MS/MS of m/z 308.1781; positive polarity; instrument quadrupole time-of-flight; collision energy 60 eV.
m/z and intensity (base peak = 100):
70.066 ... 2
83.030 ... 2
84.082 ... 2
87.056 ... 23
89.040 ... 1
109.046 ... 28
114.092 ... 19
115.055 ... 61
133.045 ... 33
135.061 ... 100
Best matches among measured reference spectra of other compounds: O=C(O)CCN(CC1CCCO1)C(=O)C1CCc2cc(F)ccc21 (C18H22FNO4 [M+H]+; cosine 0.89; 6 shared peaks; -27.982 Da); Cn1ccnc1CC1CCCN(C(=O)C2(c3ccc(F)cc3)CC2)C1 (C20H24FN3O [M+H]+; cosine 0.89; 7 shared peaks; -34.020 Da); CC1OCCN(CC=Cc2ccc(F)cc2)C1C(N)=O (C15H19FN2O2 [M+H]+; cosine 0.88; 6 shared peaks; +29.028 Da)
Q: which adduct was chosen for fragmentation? [M+H]+
Neutral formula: C16H22FN3O2
Annotated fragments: 135.061 C9H8F+, 133.045 C9H6F+, 109.046 C7H6F+
In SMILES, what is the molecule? O=C(NCCN1CCOCC1)NC1CCc2cc(F)ccc21
Exam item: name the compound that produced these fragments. 3-(5-fluoro-2,3-dihydro-1H-inden-1-yl)-1-[2-(morpholin-4-yl)ethyl]urea
